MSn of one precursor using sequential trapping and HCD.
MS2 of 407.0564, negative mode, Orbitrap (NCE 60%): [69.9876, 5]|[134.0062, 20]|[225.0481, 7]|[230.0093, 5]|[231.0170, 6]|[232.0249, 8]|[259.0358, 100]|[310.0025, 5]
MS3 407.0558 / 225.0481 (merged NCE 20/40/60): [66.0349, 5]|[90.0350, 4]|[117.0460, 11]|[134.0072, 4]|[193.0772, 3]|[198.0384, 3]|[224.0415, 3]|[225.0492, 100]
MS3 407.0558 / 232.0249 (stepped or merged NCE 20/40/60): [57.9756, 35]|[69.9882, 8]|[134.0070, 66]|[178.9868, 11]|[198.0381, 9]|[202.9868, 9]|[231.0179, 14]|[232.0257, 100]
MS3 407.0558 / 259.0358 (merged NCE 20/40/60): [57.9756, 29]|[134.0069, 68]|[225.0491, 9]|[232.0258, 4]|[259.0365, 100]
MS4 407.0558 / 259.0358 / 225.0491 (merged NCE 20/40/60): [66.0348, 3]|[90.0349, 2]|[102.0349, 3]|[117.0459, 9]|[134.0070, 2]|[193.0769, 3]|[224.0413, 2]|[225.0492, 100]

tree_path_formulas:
C18H19N2O3S3-, minus C6H9NO3S gives C12H10NS2-
C18H19N2O3S3-, minus C5H8O3S gives C13H11N2S2-, minus H2S gives C13H9N2S-
ADDUCT: [M-H]-
FORMULA: C18H20N2O3S3
SMILES: CSc1ccccc1NS(=O)(=O)c1cc2c(s1)CCN(C(=O)C1CC1)C2
NAME: 5-CYCLOPROPANECARBONYL-N-[2-(METHYLSULFANYL)PHENYL]-4H,5H,6H,7H-THIENO[3,2-C]PYRIDINE-2-SULFONAMIDE
